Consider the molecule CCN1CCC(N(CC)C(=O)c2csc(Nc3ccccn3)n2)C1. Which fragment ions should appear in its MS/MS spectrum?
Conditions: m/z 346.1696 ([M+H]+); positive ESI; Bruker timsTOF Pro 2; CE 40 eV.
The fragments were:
medium (5 to 30%): 70.065 [C4H8N+],96.081 [C6H10N+],139.123 [C8H15N2+],165.139,178.044 [C8H8N3S+],193.134,206.025
large (over 30%): 98.097 [C6H12N+],105.045,176.028 [C8H6N3S+],204.023 [C9H6N3OS+],252.117 [C12H18N3OS+]
CCS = 186.5
